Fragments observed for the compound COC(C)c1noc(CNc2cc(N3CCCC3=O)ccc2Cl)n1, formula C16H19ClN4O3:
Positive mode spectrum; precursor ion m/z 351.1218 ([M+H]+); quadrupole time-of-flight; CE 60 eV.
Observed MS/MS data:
132.069:176 [C8H8N2+]; 133.076:401 [C8H9N2+]; 140.027:999 [C7H7ClN+]; 159.092:380 [C10H11N2+]; 167.040:250 [C8H8ClN2+]; 187.088:282; 188.095:154; 223.064:691 [C11H12ClN2O+]
CCS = 172.4
